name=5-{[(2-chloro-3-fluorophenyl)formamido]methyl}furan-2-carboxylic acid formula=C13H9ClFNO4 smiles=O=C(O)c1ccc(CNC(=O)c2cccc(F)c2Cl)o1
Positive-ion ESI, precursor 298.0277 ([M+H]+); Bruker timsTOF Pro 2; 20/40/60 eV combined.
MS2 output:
5-30% at m/z 97.029 [C5H5O2+]	128.990 [C6H3ClF+].
>30% at m/z 79.017 [C5H3O+]	125.023 [C6H5O3+]	156.985 [C7H3ClFO+]	280.017 [C13H8ClFNO3+].
CCS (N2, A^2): 161.0
